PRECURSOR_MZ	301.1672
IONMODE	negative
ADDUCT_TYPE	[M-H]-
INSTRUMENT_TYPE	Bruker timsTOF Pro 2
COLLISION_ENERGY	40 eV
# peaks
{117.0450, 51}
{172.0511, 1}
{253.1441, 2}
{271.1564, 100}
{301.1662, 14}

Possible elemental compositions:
C16H22N4O2 (+0.7 ppm), C10H24F2N4O4 (-6.9 ppm), C12H18N10 (+9.6 ppm); 17 CHNOPSFCl formulas within 10 ppm
Chemical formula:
C16H22N4O2
Which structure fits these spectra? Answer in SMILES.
OCc1nc2c(C(=O)NCC3CCCCC3N)cccc2[nH]1
